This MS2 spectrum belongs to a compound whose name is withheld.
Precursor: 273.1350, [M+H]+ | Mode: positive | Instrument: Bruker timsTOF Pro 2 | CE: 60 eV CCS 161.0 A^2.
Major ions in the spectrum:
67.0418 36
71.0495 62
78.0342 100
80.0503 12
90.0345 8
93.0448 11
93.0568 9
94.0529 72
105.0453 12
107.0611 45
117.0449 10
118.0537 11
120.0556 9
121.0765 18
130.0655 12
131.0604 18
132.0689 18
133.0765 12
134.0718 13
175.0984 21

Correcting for [M+H]+, the parent compound comes out at 273.1350 - 1.0073 = 272.1277 Da.
The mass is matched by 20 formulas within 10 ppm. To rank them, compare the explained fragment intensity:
C14H16N4O2 +1.5 ppm, 100%
C11H17FN4O3 -2.7 ppm, 88%
C9H17ClN8 +4.6 ppm, 88%
C12H21N2O3P -4.6 ppm, 88%
In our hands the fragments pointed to C14H16N4O2: +1.5 ppm, RDBE 9.
The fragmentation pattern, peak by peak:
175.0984 C9H11N4+, loss of C5H6O2
134.0718 C7H8N3+, loss of C7H9NO2
78.0342 C5H4N+, loss of C9H13N3O2
71.0495 C4H7O+, loss of C10H10N4O
67.0418 C4H5N+, loss of C10H12N3O2
These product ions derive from Cc1cc(NC(=O)C2CCCO2)n(-c2ccccn2)n1, molecular formula C14H16N4O2.
